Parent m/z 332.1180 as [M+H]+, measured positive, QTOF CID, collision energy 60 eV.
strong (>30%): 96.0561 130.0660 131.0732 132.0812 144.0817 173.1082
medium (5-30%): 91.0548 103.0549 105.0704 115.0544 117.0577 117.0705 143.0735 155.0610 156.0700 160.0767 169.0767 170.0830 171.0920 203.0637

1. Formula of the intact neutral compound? C15H17N5O2S
2. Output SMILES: Cc1cc(C)cc(-n2ccnc2S(=O)(=O)Cc2ncnn2C)c1
3. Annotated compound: 5-({[1-(3,5-dimethylphenyl)-1H-imidazol-2-yl]sulfonyl}methyl)-1-methyl-1H-1,2,4-triazole
